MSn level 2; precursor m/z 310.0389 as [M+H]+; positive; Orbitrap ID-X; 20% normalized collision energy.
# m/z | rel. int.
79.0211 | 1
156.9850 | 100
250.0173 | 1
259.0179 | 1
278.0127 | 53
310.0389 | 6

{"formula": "C13H9ClFN3O3", "rdbe": "10", "smiles": "COC(=O)c1nccnc1NC(=O)c1cc(Cl)ccc1F", "name": "methyl 3-(5-chloro-2-fluorobenzamido)pyrazine-2-carboxylate"}
